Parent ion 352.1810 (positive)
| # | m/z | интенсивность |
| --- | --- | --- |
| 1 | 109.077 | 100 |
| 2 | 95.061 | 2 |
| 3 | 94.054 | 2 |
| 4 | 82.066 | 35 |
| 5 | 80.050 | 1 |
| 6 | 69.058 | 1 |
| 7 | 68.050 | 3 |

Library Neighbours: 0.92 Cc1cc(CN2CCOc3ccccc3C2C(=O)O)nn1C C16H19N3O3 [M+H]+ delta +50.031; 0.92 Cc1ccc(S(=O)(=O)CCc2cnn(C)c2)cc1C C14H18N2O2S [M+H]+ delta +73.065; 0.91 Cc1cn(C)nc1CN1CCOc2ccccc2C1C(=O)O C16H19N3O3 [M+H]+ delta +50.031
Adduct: [M+H]+
Neutral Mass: 351.1729
Formula: C16H25N5O2S
Fragments: 109.077 C6H9N2+; 82.066 C5H8N+; 68.050 C4H6N+
Groups: sulfonamide, piperidine, pyrazole
Smiles: Cc1nn(C)cc1Cn1nc(C)c(S(=O)(=O)N2CCCCC2)c1C
Instrument: Bruker timsTOF Pro 2
Collision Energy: 60 eV
